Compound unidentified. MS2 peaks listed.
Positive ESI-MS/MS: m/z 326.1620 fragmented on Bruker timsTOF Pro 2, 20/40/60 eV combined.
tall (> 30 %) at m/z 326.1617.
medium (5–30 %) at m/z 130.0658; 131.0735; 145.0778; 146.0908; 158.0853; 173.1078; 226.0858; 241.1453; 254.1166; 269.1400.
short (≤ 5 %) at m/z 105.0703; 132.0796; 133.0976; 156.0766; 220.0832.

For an [M+H]+ ion, the uncharged species has mass 326.1620 - 1.0073 = 325.1547 Da.
Candidate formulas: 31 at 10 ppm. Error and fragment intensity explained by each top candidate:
C15H24N3O3P -2.5 ppm, 83%
C17H19N5O2 +2.6 ppm, 87%
C12H19F4N5O +6.6 ppm, 85%
C10H24N5O5P +9.9 ppm, 74%
Formula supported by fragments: C17H19N5O2, +2.6 ppm, RDBE 11.
What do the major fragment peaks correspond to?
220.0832 C9H10N5O2+, loss of C8H10
132.0796 C9H10N+, loss of C8H10N4O2
131.0735 C9H9N+, loss of C8H11N4O2
130.0658 C9H8N+, loss of C8H12N4O2
105.0703 C8H9+, loss of C9H11N5O2
For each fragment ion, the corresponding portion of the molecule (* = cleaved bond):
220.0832 *N1CCn2c1nc1c2c(=O)n(C)c(=O)n1C
132.0796 *CN(*)c1ccc(C)cc1C
131.0735 *CN(*)c1ccc(C)cc1C
130.0658 *CN(*)c1ccc(C)cc1C
These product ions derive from Cc1ccc(N2CCn3c2nc2c3c(=O)n(C)c(=O)n2C)c(C)c1, molecular formula C17H19N5O2.
